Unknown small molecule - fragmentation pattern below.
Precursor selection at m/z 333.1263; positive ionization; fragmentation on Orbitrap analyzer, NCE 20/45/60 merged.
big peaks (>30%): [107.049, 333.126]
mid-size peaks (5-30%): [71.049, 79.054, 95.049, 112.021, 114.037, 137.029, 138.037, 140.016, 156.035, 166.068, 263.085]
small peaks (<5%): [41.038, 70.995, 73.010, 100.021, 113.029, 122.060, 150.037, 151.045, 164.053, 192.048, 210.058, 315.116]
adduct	[M+H]+
fragments	166.068 C9H12NS+; 140.016 C6H6NOS+; 112.021 C5H6NS+; 107.049 C7H7O+; 71.049 C4H7O+
formula	C17H20N2O3S
groups	amide, phenol, benzene ring, thiazole
smiles	Cc1nc(C2CCCOC2)sc1C(=O)NCc1cccc(O)c1
name	N-[(3-hydroxyphenyl)methyl]-4-methyl-2-(oxan-3-yl)-1,3-thiazole-5-carboxamide
